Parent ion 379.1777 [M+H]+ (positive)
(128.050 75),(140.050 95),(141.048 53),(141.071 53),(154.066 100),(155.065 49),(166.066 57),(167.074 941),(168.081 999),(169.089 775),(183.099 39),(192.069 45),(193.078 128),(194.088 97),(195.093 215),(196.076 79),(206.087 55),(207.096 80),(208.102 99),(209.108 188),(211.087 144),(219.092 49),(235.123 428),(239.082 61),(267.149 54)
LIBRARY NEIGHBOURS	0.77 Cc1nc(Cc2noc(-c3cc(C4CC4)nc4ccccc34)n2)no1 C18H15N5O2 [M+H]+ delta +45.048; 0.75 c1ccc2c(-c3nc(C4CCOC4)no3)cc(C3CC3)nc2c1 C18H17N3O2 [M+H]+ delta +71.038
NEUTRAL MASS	378.1692
FORMULA	C21H22N4O3
SMILES	COC1CC(c2nnc(C)o2)N(C(=O)c2cc(C3CC3)nc3ccccc23)C1
INSTRUMENT	Bruker timsTOF Pro 2
COLLISION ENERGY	60 eV
CCS	189.1
